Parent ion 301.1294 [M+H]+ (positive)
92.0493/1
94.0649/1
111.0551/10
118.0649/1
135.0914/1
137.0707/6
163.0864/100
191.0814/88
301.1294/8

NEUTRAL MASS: 300.1222
FORMULA: C15H16N4O3
GROUPS: amide, pyridine
SMILES: CC(C(=O)Nc1ncccc1O)n1nc2c(cc1=O)CCC2
INSTRUMENT: Orbitrap ID-X
COLLISION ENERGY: NCE 15/20/60 merged
